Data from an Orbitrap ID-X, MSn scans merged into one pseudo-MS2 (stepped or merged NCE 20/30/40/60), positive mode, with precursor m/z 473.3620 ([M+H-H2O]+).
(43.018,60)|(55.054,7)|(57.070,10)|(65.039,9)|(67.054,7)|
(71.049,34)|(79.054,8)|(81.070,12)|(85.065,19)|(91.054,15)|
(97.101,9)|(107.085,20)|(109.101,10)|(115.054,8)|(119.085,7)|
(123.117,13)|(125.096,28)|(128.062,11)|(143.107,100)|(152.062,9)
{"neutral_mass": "490.3658", "candidate_formulas": "C30H50O5 (-1.1 ppm), C21H44F2N10O (-3.0 ppm), C31H46N4O (-3.8 ppm), C34H50S (+4.0 ppm), C26H46N6O3 (+4.4 ppm); 19 CHNOPSFCl formulas within 5 ppm", "formula": "C30H50O5", "fragments": "143.107 C8H15O2+; 125.096 C8H13O+; 107.085 C8H11+; 71.049 C4H7O+; 43.018 C2H3O+", "class": "Prenol lipids / Terpene glycosides", "np_class": "Terpenoids > Triterpenoids", "smiles": "O1C(C(C)(C)O)CCC1(C)C1C(O)CC2(C)C3CC(O)C4C(C)(C)C(O)CCC45CC35CCC12C", "name": "Cycloastragenol", "main_family": "Fabaceae"}
